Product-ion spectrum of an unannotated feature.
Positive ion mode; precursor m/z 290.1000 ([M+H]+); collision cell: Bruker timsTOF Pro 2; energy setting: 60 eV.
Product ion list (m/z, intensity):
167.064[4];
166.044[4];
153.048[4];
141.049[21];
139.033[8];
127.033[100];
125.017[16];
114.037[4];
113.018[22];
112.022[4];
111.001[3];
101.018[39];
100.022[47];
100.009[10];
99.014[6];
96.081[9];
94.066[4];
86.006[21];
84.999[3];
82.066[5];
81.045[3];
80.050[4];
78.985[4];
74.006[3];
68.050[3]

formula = C11H19N3O2S2
groups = tertiary amine; aniline nitrogen; piperazine; thiazole
smiles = c1csc(N2CCN(CCS(C)(=O)=O)CC2C)n1
